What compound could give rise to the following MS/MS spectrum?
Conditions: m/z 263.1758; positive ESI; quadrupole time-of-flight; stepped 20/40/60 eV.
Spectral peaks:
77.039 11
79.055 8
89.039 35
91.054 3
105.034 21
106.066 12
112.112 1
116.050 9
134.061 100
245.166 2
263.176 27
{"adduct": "[M+H]+", "formula": "C15H22N2O2", "smiles": "c1cc(C(=O)N2CCC(C(C)O)CC2)ccc1CN"}
